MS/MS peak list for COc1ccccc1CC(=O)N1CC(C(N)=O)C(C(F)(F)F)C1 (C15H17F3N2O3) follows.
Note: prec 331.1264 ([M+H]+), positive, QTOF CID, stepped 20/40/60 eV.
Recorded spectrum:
{"masses": [65.0391, 91.0545, 93.0702, 98.0401, 109.0262, 121.0652, 137.0212, 138.0529, 154.0482, 166.0478, 183.0744, 331.1272], "heights": [3, 94, 9, 3, 3, 94, 5, 17, 7, 37, 100, 32], "ion": ["C5H5+", "C7H7+", "C7H9+", "", "C4H4F3+", "C8H9O+", "C5H4F3O+", "C5H7F3N+", "C5H7F3NO+", "C6H7F3NO+", "C6H10F3N2O+", "C15H18F3N2O3+"]}
Ion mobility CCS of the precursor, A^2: 168.4
